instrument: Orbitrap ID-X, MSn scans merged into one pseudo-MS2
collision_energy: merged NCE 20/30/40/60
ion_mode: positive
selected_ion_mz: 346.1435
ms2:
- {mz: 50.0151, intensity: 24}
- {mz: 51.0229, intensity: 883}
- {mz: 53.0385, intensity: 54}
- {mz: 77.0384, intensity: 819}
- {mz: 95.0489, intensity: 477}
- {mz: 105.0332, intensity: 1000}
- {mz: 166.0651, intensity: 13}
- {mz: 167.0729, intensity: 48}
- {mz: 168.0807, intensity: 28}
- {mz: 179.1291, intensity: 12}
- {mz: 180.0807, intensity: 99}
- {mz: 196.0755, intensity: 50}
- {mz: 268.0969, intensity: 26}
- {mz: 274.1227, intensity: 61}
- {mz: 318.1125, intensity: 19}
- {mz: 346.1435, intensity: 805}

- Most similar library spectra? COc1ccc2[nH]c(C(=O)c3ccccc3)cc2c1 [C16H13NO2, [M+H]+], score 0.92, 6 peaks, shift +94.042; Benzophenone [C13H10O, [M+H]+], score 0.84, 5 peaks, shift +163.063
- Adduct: [M+H]+
- Candidate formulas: C13H29FNO2PS2 (+0.3 ppm), C22H19NO3 (-0.8 ppm), C13H25ClFNO6 (+2.3 ppm); 32 CHNOPSFCl formulas within 5 ppm
- What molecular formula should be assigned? C22H19NO3
- Fragment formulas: 274.1227 C19H16NO+; 180.0807 C13H10N+; 105.0332 C7H5O+; 95.0489 C6H7O+; 77.0384 C6H5+
- Structure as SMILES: CCOC(=O)c1ccc(N(C(=O)c2ccccc2)c2ccccc2)cc1
- What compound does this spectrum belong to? ethyl 4-(benzoylanilino)benzoate
